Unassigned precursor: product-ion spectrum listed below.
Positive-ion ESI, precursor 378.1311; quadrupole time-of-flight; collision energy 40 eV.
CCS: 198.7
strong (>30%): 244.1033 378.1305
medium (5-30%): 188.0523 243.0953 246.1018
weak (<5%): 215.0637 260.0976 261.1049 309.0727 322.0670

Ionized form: [M+H]+
Calculate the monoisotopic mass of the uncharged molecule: 377.1232
Give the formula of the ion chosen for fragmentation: C18H24N3O2S2+
List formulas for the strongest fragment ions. 309.0727 C14H17N2O2S2+; 244.1033 C14H16N2S+; 243.0953 C14H15N2S+; 215.0637 C12H11N2S+
Precursor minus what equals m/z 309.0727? C4H7N
Formula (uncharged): C18H23N3O2S2
What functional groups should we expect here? aniline nitrogen, sulfonamide, benzene ring, piperidine, pyrrolidine, thiazole
Best-matching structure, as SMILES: O=S(=O)(c1ccc(-c2csc(N3CCCCC3)n2)cc1)N1CCCC1
